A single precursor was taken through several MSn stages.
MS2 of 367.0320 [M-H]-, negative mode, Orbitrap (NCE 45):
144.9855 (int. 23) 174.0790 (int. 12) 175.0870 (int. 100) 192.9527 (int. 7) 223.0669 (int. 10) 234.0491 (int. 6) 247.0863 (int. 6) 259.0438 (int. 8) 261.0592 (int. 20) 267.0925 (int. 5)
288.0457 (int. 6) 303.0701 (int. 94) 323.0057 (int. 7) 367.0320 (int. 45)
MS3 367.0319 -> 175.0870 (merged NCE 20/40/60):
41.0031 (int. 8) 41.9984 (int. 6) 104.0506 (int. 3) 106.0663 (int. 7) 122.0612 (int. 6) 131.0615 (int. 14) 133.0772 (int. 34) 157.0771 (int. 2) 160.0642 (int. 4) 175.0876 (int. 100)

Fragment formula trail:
C16H13ClFN2O3S- -(C6H2ClFO2S)-> C10H11N2O-
Q: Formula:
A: C16H14ClFN2O3S
Q: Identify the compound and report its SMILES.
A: CC(=O)N1Cc2ccc(NS(=O)(=O)c3cc(F)cc(Cl)c3)cc2C1
